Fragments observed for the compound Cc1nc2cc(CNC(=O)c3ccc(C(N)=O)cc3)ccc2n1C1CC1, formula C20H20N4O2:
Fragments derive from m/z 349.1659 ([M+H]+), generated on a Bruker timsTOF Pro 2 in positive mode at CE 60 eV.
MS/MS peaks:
103.0182 67
133.0766 74
145.0768 100
148.0398 81
160.0878 31
170.0846 52
171.0906 34
185.1075 67
